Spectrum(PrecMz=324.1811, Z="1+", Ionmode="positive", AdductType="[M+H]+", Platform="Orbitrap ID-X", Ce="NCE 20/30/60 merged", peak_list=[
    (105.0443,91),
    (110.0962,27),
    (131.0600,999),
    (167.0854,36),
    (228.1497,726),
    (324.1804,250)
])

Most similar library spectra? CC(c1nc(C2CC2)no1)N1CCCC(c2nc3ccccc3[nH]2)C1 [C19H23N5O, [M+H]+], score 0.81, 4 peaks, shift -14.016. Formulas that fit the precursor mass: C14H26FNO6 (-1.8 ppm), C18H21N5O (-2.4 ppm), C12H26ClN5O3 (+4.4 ppm); 12 CHNOPSFCl formulas within 5 ppm. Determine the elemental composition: C18H21N5O. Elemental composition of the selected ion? C18H22N5O+. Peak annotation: 228.1497 C14H18N3+; 131.0600 C8H7N2+; 105.0443 C6H5N2+. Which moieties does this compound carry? tertiary amine; pyridine; piperidine; imidazole. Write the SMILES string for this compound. c1ccn2cc(CN3CCC(COc4cnccn4)CC3)nc2c1.
